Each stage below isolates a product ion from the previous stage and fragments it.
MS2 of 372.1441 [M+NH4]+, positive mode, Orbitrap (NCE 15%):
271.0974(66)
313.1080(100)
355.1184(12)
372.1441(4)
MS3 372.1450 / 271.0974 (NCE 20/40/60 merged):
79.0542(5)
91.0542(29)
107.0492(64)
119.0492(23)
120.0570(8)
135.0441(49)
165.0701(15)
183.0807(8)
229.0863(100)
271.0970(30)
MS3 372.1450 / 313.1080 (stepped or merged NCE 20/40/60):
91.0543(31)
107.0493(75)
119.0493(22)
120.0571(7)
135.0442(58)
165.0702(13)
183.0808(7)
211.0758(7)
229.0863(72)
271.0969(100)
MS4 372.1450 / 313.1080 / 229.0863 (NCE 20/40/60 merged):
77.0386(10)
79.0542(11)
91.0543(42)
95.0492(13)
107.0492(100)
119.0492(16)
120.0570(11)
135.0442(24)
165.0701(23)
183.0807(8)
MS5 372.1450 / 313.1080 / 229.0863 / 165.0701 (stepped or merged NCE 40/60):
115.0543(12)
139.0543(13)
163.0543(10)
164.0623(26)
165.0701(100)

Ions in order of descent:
C20H22NO6+, minus C4H7NO2 gives C16H15O4+
C20H22NO6+, minus C2H5NO gives C18H17O5+
- Neutral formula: C20H18O6
- Any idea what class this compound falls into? Phenylpropanoids and polyketides > Stilbenes
- Propose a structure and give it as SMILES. c1(C=Cc2ccc(OC(C)=O)cc2)cc(OC(C)=O)cc(OC(C)=O)c1
- Identified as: triacetylresveratrol
